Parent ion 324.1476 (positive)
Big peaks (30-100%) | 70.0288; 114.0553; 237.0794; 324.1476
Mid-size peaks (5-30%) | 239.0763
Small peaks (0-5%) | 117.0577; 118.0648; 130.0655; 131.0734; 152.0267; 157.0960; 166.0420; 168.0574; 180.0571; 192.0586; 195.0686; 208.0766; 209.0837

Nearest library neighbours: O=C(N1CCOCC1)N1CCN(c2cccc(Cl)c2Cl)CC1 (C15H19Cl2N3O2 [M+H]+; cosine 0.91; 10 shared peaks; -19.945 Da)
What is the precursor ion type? [M+H]+
State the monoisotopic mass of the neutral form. 323.1401
Deduce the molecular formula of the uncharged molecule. C16H22ClN3O2
Note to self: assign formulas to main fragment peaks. 237.0794 C12H14ClN2O+, 157.0960 C7H13N2O2+, 131.0734 C9H9N+, 114.0553 C5H8NO2+, 70.0288 C3H4NO+
Structural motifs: aniline nitrogen, urea, benzene ring, piperazine, morpholine, aryl chloride
Molecular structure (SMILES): Cc1c(Cl)cccc1N1CCN(C(=O)N2CCOCC2)CC1
Instrument: Bruker timsTOF Pro 2
Which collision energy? 20/40/60 eV combined
Collision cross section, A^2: 174.4
